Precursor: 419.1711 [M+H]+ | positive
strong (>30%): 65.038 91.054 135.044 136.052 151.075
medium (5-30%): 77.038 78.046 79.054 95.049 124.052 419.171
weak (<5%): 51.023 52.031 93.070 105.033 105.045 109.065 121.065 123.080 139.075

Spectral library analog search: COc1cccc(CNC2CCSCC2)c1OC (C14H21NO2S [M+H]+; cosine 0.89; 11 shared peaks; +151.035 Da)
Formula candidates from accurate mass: C15H23F5N4O4 (-0.3 ppm), C23H22N4O4 (-0.7 ppm), C10H24ClF5N8O2 (+1.8 ppm); 78 CHNOPSFCl formulas within 5 ppm
Deduce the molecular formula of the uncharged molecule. C23H22N4O4
Annotate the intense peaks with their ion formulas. 151.075 C9H11O2+, 135.044 C8H7O2+, 95.049 C6H7O+, 91.054 C7H7+, 79.054 C6H7+, 78.046 C6H6+, 77.038 C6H5+, 65.038 C5H5+
Compute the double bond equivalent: 15
Groups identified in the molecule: methoxy; benzene ring; pyridine
Putative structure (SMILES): COc1ccc(-c2nnc(-c3cccnc3NCc3cccc(OC)c3OC)o2)cc1
What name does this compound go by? N-[(2,3-DIMETHOXYPHENYL)METHYL]-3-[5-(4-METHOXYPHENYL)-1,3,4-OXADIAZOL-2-YL]PYRIDIN-2-AMINE
Which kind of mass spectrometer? Orbitrap ID-X, MSn scans merged into one pseudo-MS2
CE: stepped or merged NCE 20/30/40/60
